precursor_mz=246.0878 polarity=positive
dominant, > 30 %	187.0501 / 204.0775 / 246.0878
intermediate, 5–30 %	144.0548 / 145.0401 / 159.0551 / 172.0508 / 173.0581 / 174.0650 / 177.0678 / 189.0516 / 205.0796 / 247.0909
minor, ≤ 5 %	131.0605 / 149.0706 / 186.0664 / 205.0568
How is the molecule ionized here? [M+H]+. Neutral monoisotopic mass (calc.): 245.0800. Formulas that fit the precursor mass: C7H14F3N3OS (-1.8 ppm), C12H11N3O3 (+2.0 ppm), C9H18ClF2NS (-4.6 ppm), C11H16ClNO3 (-5.5 ppm); 18 CHNOPSFCl formulas within 10 ppm. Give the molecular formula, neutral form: C12H11N3O3. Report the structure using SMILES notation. COc1cc(C#N)ccc1OCc1noc(C)n1. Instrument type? Bruker timsTOF Pro 2. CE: 20 eV. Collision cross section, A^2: 155.5.
